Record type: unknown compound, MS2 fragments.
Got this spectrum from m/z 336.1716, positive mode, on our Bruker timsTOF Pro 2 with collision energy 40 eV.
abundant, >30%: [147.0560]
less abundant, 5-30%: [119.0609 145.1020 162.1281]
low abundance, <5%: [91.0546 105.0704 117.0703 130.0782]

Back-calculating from [M+H]+, 336.1716 - 1.0073 yields a neutral mass of 335.1643 Da.
Note: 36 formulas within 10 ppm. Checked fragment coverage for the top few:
C17H22FN3O3 -0.6 ppm, 100%
C20H21N3O2 +2.8 ppm, 100%
C17H25N3O2S -7.2 ppm, 100%
C13H18FN9O +7.4 ppm, 100%
Equal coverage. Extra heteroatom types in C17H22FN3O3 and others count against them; C20H21N3O2 stands (+2.8 ppm, RDBE 12).
Can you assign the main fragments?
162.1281 C11H16N+, loss of C9H6N2O2
147.0560 C8H7N2O+, loss of C12H15NO
145.1020 C11H13+, loss of C9H9N3O2
119.0609 C7H7N2+, loss of C13H15NO2
117.0703 C9H9+, loss of C11H13N3O2
Structural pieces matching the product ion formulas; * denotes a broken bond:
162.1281 *N1Cc2ccccc2CC1CC
147.0560 *Cn1c(=O)[nH]c2ccccc21
145.1020 *Cc1ccccc1CC(*)CC
What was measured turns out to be CCC1Cc2ccccc2CN1C(=O)Cn1c(=O)[nH]c2ccccc21, i.e. C20H21N3O2.
